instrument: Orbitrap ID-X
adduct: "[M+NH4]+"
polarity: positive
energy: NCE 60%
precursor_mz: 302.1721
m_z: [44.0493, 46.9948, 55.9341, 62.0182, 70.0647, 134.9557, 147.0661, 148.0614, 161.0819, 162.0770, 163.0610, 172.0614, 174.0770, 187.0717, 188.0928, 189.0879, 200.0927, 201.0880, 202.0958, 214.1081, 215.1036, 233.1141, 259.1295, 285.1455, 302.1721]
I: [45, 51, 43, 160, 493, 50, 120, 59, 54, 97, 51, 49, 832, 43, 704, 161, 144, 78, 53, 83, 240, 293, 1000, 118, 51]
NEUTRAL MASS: 284.1386
FORMULA: C14H16N6O
GROUPS: alcohol; aniline nitrogen; benzene ring; pyrazole; pyrimidine
SMILES: c1(Nc2ccccc2)nc(NCCO)nc2c1cnn2C
NAME: 2-((1-methyl-4-(phenylamino)-1H-pyrazolo(3,4-d)pyrimidin-6-yl)amino)ethanol
